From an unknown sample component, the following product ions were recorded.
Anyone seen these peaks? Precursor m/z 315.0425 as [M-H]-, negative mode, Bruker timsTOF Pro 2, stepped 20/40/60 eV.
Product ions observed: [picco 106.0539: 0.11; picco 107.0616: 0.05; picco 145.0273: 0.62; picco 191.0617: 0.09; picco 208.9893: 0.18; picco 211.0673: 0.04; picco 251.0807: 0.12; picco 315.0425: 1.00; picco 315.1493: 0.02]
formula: C13H11F3N2O2S
smiles: Cc1ccncc1NS(=O)(=O)c1ccccc1C(F)(F)F
name: N-(4-methylpyridin-3-yl)-2-(trifluoromethyl)benzene-1-sulfonamide
